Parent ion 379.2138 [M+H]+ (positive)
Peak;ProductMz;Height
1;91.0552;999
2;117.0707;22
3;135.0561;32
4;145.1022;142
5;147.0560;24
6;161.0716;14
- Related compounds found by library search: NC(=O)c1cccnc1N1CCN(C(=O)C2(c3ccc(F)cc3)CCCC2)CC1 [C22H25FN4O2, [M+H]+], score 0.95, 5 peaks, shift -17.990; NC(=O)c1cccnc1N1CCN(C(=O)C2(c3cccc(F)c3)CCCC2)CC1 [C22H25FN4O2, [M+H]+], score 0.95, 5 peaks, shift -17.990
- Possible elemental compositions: C15H26N10S (+0.7 ppm), C19H35FO2S2 (+0.7 ppm), C14H28ClFN8O (+1.7 ppm), C22H26N4O2 (+2.5 ppm), C19H36ClO3P (-6.7 ppm); 50 CHNOPSFCl formulas within 10 ppm
- Neutral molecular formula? C22H26N4O2
- Deduced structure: N1(C(=O)C2(c3ccccc3)CCCC2)CCN(c2ncccc2C(N)=O)CC1
- Exam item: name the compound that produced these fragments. 2-[4-(1-phenylcyclopentanecarbonyl)piperazin-1-yl]pyridine-3-carboxamide
- Instrument: Bruker timsTOF Pro 2
- Collision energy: 60 eV
- Collision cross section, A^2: 191.6
